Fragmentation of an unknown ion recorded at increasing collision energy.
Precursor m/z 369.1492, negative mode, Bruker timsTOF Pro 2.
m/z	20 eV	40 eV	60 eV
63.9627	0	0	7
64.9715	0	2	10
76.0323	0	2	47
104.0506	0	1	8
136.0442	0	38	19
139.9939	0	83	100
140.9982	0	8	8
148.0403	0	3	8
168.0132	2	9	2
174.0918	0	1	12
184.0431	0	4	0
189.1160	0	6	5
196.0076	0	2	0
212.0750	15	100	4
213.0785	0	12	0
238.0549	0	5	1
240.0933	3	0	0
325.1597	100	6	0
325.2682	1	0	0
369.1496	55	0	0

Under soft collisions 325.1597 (C16H25N2O3S-) leads; under hard collisions 139.9939 (C6H4O2S-) leads.
adduct	[M-H]-
fragments	325.1597 C16H25N2O3S-; 212.0750 C10H14NO2S-; 174.0918 C11H12NO-; 139.9939 C6H4O2S-; 136.0442 C4H10NO2S-; 76.0323 C6H4-; 64.9715 HO2S-
formula	C17H26N2O5S
smiles	CCN(CC)S(=O)(=O)c1ccc(C(=O)NC(C(=O)O)C(C)(C)C)cc1
